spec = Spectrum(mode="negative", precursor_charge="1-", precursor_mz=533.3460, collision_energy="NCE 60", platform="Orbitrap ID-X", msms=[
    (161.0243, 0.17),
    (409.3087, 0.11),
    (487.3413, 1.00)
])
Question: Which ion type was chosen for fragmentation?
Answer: [M+HCOO]-
Question: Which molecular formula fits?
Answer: C30H48O5
Question: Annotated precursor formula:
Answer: C31H49O7-
Question: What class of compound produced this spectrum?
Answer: Prenol lipids / Triterpenoids
Question: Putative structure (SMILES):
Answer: CC1(C)CCC2(C(=O)O)CCC3(C)C(=CCC4C5(C)CC(O)C(O)C(C)(CO)C5CCC43C)C2C1
